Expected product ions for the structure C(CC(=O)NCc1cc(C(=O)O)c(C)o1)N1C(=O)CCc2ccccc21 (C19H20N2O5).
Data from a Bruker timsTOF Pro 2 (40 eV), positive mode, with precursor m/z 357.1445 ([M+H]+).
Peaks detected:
> 30 %: [121.029 [C7H5O2+], 132.082 [C9H10N+], 139.040 [C7H7O3+], 160.076 [C10H10NO+]]
5–30 %: [148.076 [C9H10NO+], 202.087 [C12H12NO2+]]
≤ 5 %: [79.018 [C5H3O+], 117.058 [C8H7N+]]
CCS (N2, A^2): 189.3
